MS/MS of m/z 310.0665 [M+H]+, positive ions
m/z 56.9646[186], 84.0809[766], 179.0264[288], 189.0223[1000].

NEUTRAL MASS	309.0590
FORMULA	C15H16ClNO2S
FRAGMENTS	84.0809 C5H10N+
SMILES	C1CCCCN1S(=O)(=O)c1ccc(Cl)c2ccccc12
INSTRUMENT	Orbitrap ID-X
COLLISION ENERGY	NCE 60%
